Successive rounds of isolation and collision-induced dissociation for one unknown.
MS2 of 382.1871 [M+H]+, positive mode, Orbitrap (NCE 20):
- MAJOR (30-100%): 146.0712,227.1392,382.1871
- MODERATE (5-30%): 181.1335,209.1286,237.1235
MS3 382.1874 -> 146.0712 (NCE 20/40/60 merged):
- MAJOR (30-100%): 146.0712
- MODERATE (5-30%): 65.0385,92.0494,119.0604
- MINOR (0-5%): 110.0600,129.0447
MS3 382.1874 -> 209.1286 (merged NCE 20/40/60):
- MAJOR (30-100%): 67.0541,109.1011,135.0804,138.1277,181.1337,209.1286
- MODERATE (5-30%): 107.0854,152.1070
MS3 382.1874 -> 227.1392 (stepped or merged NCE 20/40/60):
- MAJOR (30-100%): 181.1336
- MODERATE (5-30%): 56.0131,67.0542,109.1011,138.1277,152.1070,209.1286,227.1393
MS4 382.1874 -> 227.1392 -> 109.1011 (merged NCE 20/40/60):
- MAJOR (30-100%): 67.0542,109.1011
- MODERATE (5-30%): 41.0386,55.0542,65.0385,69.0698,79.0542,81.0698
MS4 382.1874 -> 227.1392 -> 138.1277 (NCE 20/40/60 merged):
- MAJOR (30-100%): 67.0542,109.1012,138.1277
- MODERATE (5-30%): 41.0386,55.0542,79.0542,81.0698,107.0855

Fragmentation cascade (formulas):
C20H24N5O3+ -(C12H16N2O3)-> C8H8N3+
C20H24N5O3+ -(C9H7N3O)-> C11H17N2O2+
Q: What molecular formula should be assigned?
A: C20H23N5O3
Q: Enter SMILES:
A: CC1CC(C)CC2(C1)NC(=O)N(CC(=O)Nc1ccc3nccnc3c1)C2=O
